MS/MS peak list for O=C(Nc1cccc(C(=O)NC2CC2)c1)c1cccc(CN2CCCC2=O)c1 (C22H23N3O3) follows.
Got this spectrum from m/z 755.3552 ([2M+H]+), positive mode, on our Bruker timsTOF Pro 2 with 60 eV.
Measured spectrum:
m/z 200.0709 intensidad 0.62
m/z 202.0865 intensidad 0.28
m/z 238.0856 intensidad 0.16
m/z 321.1234 intensidad 1.00
